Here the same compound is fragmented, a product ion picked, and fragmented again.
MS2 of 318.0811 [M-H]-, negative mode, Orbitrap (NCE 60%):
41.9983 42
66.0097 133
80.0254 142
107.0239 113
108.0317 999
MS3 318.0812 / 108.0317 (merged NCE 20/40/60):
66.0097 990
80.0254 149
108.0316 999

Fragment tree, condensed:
C14H10F2N5O2-, minus C11H8F2O2 gives C3H2N5-
1. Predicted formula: C14H11F2N5O2
2. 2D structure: FC(F)C1Oc2ccccc2CC1c1nc(-c2ncn[nH]2)no1
